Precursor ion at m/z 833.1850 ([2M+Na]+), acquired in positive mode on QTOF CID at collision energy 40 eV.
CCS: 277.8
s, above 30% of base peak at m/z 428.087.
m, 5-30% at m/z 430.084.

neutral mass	405.0970
formula	C22H19N3OS2
